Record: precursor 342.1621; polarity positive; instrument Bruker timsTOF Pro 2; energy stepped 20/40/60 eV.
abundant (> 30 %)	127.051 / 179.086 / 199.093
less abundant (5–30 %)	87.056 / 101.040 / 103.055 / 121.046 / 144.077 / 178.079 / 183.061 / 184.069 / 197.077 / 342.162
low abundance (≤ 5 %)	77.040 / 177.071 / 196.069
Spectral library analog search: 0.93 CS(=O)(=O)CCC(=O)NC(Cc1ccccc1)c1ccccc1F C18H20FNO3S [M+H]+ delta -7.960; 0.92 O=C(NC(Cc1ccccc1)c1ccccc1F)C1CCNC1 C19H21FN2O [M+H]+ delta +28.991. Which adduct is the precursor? [M+H]+. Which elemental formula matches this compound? C19H20FN3O2. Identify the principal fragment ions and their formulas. 199.093 C14H12F+, 197.077 C14H10F+, 178.079 C9H9FN3+, 144.077 C5H10N3O2+, 127.051 C5H7N2O2+, 121.046 C8H6F+, 87.056 C3H7N2O+. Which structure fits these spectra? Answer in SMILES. O=C(CNC(Cc1ccccc1)c1ccccc1F)N1CCNC1=O.
